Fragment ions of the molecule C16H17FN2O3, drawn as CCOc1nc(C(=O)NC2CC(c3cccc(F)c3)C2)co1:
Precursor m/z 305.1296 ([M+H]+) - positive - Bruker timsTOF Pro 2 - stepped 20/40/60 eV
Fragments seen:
data <- data.frame(mz = c(149.077, 109.046, 129.030, 277.099, 134.054, 112.004, 129.070, 147.061),
  h = c(100, 89, 23, 16, 14, 11, 9, 8),
  ion = c("C10H10F+", "C7H6F+", "C4H5N2O3+", "C14H14FN2O3+", "C9H7F+", "C4H2NO3+", NA, "C10H8F+"))
